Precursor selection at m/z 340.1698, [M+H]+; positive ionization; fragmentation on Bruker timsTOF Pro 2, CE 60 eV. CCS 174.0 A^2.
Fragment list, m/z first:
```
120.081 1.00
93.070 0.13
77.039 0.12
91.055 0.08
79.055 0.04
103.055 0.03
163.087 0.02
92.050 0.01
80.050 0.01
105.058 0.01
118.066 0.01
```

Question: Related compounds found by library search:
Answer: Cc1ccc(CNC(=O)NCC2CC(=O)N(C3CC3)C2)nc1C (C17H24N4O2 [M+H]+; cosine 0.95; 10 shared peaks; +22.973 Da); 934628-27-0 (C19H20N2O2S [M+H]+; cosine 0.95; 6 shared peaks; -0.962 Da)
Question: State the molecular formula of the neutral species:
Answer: C16H25N3O3S
Question: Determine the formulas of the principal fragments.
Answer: 120.081 C8H10N+, 93.070 C7H9+, 77.039 C6H5+
Question: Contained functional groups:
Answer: sulfone, urea, pyridine
Question: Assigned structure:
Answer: Cc1ccc(CNC(=O)N2CCC(C)(C)S(=O)(=O)CC2)nc1C
